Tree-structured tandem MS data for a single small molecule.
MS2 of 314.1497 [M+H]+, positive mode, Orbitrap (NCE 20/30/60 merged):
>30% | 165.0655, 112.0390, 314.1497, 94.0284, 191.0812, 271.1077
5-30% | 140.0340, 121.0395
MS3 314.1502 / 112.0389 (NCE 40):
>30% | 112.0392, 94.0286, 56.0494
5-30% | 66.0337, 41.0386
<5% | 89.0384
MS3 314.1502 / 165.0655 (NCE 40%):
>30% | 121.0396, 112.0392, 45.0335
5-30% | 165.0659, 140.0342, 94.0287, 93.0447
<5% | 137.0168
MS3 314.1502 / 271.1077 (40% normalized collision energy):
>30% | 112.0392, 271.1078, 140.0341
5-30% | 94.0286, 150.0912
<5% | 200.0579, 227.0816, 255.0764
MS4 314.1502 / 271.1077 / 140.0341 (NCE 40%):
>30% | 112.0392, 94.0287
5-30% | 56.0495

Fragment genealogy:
C17H20N3O3+, minus C9H11NO gives C8H9N2O2+
C17H20N3O3+, minus C2H5N gives C15H15N2O3+
Q: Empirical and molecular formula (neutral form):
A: C17H19N3O3
Q: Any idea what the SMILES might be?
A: C1CN(c2cccc(OC)c2)CCN1C(=O)c1cccc(=O)[nH]1
